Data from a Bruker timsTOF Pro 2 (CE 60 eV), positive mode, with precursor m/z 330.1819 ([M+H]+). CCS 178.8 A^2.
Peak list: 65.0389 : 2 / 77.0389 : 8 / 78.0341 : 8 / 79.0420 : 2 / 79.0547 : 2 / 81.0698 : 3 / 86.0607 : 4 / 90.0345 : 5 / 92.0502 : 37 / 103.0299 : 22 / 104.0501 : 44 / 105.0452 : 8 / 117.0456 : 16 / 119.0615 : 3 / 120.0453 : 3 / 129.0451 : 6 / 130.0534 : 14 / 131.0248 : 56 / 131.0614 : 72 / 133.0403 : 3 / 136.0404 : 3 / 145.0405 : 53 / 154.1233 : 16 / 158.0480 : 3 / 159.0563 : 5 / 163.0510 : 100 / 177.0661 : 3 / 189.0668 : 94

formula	C18H23N3O3
smiles	COC(=O)c1cccn2cc(CN3CCOC4CCCCC43)nc12
